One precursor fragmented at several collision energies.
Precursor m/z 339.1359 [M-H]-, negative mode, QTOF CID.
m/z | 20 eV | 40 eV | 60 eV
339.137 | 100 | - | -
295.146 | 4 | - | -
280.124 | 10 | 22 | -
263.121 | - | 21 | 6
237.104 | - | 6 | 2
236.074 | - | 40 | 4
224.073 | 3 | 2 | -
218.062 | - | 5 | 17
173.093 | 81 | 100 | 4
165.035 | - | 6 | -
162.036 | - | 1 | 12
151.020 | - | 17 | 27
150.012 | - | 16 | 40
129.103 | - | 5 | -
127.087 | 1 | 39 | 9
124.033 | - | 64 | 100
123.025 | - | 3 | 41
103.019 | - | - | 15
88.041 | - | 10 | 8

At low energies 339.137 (C16H20FN2O5-) dominates the spectrum; 124.033 (C7H5FO-) does so at high energies.
Formula	C16H21FN2O5
Smiles	C1(N(C)CC(=O)O)CN(C(=O)Cc2ccc(OC)c(F)c2)CC1O
